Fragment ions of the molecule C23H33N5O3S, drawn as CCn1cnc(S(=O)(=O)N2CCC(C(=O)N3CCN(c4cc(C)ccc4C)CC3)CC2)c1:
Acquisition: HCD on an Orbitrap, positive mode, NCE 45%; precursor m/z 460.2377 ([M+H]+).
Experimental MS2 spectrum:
242.0958 100 C10H16N3O2S+
188.0487 95 C6H10N3O2S+
191.1541 57 C12H19N2+
270.0908 32 C11H16N3O3S+
177.0327 30
145.0429 26 C5H9N2OS+
143.0272 17 C5H7N2OS+
127.0323 16
